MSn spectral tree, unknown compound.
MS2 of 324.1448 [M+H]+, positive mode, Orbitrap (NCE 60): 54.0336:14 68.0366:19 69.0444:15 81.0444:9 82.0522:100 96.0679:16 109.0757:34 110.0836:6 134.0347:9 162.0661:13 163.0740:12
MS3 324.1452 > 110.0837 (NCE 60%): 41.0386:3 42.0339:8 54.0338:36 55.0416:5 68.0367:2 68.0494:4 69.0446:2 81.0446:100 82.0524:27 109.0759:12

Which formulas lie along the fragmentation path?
C17H18N5O2+ -(C11H8N3O2)-> C6H10N2+
Q: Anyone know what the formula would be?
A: C17H17N5O2
Q: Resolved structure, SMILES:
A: N#Cc1nc(COc2ccccc2)oc1NCCCn1ccnc1
